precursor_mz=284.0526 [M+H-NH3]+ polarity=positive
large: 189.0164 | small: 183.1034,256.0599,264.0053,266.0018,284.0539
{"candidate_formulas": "C13H11F3N2O3 (-1.0 ppm), C8H17N2O8P (-1.3 ppm), C15H15ClF2O2 (-3.3 ppm), C10H21ClN2O2S2 (-4.7 ppm), C7H13F5N2O5 (-8.6 ppm); 54 CHNOPSFCl formulas within 10 ppm", "formula": "C13H11F3N2O3", "fragments": "256.0599 C12H9F3NO2+, 189.0164 C8H4F3O2+", "neutral_losses": "CO (carbon monoxide) to 256.0599", "smiles": "C#CCC(NC(=O)c1ccccc1OC(F)(F)F)C(N)=O", "instrument": "Bruker timsTOF Pro 2", "collision_energy": "20 eV", "ccs": "155.7"}
